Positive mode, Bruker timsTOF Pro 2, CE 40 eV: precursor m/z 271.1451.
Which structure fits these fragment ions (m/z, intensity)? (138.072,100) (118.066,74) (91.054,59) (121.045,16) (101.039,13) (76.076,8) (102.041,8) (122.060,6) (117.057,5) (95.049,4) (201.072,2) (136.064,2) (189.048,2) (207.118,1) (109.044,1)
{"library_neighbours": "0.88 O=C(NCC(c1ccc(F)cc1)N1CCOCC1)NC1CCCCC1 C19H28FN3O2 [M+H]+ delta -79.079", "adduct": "[M+H]+", "candidate_formulas": "C13H19FN2O3 (-0.5 ppm), C15H23ClO2 (-3.1 ppm), C8H23ClN6S (-5.6 ppm); 20 CHNOPSFCl formulas within 10 ppm", "formula": "C13H19FN2O3", "precursor_ion": "C13H20FN2O3+", "fragments": "138.072 C8H9FN+; 121.045 C8H6F+; 101.039 C8H5+; 91.054 C7H7+; 76.076 C3H10NO+", "diagnostic_ions": "91.054 = benzyl/tropylium", "smiles": "COC(CNC(=O)NC(C)CO)c1ccc(F)cc1"}
